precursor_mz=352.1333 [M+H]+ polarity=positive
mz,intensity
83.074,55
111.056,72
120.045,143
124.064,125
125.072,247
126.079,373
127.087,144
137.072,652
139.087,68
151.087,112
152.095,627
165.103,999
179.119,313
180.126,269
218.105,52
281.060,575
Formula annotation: C16H21N3O4S
Count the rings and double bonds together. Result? 8
Structure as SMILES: CC(C)c1nnc(COc2ccccc2S(=O)(=O)NCC2CC2)o1
Instrument: Bruker timsTOF Pro 2
Which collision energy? 40 eV
CCS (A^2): 183.1
